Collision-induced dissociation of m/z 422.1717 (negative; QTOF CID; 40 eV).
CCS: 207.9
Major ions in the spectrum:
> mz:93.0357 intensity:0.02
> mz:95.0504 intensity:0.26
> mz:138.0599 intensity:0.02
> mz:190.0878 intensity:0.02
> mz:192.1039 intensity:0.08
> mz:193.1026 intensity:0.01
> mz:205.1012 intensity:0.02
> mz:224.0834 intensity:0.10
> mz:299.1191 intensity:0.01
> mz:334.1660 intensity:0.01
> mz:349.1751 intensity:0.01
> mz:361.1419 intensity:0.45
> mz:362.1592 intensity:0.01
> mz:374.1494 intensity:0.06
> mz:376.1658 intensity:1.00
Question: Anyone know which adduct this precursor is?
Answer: [M+HCOO]-
Question: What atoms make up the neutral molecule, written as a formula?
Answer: C22H23N3O3
Question: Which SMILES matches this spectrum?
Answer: c1ccnc2cccc(C(=O)N3CCC(NC(=O)c4cc(C)oc4C)CC3)c12
